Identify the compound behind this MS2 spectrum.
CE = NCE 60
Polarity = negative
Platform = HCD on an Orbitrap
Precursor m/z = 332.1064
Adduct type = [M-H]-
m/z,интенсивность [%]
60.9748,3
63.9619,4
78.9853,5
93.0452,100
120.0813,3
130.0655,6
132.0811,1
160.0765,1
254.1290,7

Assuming [M-H]-, what neutral mass results? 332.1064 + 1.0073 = 333.1137 Da.
Neutral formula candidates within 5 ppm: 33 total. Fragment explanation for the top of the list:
C10H20N7O2PS 0.0 ppm, 95%
C9H16FN9O2S +1.5 ppm, 95%
C16H19N3O3S -3.1 ppm, 100%
Going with C16H19N3O3S here - most fragments fit it, -3.1 ppm off, RDBE 9.
Consistent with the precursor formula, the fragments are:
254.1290 C15H16N3O-, loss of CH2O2S
130.0655 C9H8N-, loss of C7H10N2O3S
93.0452 C5H5N2-, loss of C11H13NO3S
78.9853 CH3O2S-, loss of C15H15N3O
63.9619 O2S-, loss of C16H18N3O
Here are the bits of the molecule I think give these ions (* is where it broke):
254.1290 *N(CC(=O)Nc1cccnc1)c1cc(C)ccc1C
130.0655 *CN(*)c1cc(C)ccc1C
93.0452 *Nc1cccnc1
78.9853 *S(C)(=O)=O
Annotation: Cc1ccc(C)c(N(CC(=O)Nc2cccnc2)S(C)(=O)=O)c1, C16H19N3O3S
